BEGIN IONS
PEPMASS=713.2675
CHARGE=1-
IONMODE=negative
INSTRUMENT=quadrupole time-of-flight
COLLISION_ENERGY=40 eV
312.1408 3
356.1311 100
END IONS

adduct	[2M-H]-
neutral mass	357.1376
formula	C20H20FNO4
smiles	CC1CC(C(=O)NC(c2ccccc2)c2cccc(F)c2)OC1C(=O)O
